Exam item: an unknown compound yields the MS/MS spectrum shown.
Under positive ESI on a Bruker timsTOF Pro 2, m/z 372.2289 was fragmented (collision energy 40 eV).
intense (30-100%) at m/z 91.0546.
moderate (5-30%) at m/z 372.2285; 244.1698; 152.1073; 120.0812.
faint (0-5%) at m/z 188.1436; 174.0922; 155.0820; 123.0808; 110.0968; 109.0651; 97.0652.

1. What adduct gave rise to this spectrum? [M+H]+
2. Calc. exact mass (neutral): 371.2209
3. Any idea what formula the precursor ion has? C21H30N3O3+
4. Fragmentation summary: 244.1698 C16H22NO+, 152.1073 C9H14NO+, 120.0812 C8H10N+, 97.0652 C6H9O+, 91.0546 C7H7+
5. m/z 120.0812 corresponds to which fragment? C8H10N+
6. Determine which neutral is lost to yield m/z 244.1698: C5H8N2O2
7. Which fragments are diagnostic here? 91.0546 = benzyl/tropylium
8. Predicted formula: C21H29N3O3
9. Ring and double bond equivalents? 9
10. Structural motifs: amide; lactam; tertiary amine; benzene ring; piperidine
11. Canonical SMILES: c1ccc(CN2CCC3(CC2)CC(NC(=O)C2CCC(=O)N2)CCO3)cc1
